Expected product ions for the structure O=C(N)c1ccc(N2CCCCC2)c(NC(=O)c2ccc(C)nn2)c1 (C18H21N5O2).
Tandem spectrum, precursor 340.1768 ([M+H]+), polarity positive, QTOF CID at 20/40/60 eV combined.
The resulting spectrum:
peak_list = [(93.046,0.02,"C5H5N2+"),(95.061,0.15,"C5H7N2+"),(117.045,0.02,"C7H5N2+"),(119.061,0.12,"C7H7N2+"),(121.040,0.10,"C6H5N2O+"),(135.056,0.07,"C7H7N2O+"),(147.056,0.05,"C8H7N2O+"),(161.035,0.02,"C8H5N2O2+"),(162.067,0.24,"C8H8N3O+"),(173.108,0.07,"C11H13N2+"),(178.062,0.07,"C8H8N3O2+"),(190.062,0.35,"C9H8N3O2+"),(201.103,0.09,"C12H13N2O+"),(203.118,0.02,"C12H15N2O+"),(218.129,0.03,"C12H16N3O+"),(229.098,0.56,"C13H13N2O2+"),(246.124,0.20,"C13H16N3O2+"),(322.168,0.02,"C18H20N5O+"),(323.151,1.00,"C18H19N4O2+"),(340.177,0.80,"C18H22N5O2+")]
Collision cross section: 186.2
